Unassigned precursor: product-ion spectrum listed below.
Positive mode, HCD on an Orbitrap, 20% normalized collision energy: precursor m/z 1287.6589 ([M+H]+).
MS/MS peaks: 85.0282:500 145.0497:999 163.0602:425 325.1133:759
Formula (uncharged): C60H102O29. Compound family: Steroids and steroid derivatives / Steroidal glycosides. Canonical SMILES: CC(CCC(OC1OC(COC2OC(CO)C(O)C(O)C2O)C(O)C(O)C1OC1OC(CO)C(O)C(O)C1O)C(C)(C)O)C1CCC2(C)C3CC=C4C(CCC(OC5OC(COC6OC(CO)C(O)C(O)C6O)C(O)C(O)C5O)C4(C)C)C3(C)C(O)CC12C. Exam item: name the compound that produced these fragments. Mogroside V. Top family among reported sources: Cucurbitaceae.
